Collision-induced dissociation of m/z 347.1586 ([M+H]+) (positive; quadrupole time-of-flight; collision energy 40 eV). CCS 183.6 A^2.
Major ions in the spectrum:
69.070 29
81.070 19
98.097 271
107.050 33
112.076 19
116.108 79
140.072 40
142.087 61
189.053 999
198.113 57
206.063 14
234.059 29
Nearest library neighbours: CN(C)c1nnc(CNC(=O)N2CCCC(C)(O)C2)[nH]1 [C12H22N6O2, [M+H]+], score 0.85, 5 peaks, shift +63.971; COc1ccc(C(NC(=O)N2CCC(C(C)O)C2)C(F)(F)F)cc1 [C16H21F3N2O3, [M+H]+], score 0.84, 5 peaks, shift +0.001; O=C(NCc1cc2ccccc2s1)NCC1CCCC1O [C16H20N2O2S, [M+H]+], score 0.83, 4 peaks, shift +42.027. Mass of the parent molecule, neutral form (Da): 346.1504. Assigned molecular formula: C16H21F3N2O3. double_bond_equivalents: 6. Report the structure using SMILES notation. CC(O)C1CCN(C(=O)NCc2ccc(OCC(F)(F)F)cc2)C1.
